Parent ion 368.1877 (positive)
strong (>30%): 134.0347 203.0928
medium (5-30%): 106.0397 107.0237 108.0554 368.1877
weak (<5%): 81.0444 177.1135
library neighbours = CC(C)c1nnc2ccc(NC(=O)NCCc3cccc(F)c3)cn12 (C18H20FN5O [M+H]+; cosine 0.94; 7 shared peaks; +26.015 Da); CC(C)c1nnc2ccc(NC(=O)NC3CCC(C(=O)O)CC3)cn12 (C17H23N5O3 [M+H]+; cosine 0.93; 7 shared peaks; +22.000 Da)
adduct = [M+H]+
neutral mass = 367.1808
formula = C20H22FN5O
fragments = 203.0928 C10H11N4O+; 81.0444 C4H5N2+
smiles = CC(C)c1nnc2ccc(NC(=O)NC3CC(c4cccc(F)c4)C3)cn12
instrument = Orbitrap ID-X
collision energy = merged NCE 20/30/45/60
